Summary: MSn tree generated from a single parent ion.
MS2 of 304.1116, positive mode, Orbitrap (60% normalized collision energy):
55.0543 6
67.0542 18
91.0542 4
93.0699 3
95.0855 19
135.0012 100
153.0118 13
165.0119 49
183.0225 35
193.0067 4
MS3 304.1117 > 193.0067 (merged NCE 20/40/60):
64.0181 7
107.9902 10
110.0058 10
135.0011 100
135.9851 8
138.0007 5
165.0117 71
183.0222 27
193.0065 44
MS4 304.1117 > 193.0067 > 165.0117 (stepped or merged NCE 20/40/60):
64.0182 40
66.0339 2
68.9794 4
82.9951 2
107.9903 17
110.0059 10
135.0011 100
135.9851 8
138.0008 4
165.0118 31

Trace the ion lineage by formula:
C15H18N3O2S+ -(C7H13N)-> C8H5N2O2S+ -(CO)-> C7H5N2OS+
Note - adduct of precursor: [M+H-H2O]+. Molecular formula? C15H19N3O3S. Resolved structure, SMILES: c12ncn(CC(=O)NCC3(O)CCCCC3)c(=O)c1ccs2.
